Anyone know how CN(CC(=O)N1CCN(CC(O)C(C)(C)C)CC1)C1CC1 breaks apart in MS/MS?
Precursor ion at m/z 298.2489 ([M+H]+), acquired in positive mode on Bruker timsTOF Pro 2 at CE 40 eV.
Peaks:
**+++, > 30 %** 84.0813 [C5H10N+] 86.0970 [C5H12N+]
**++, 5–30 %** 112.0761 [C6H10NO+]
**+, ≤ 5 %** 85.0772 [C4H9N2+] 183.1494 [C10H19N2O+]
Ion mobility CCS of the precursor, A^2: 182.9
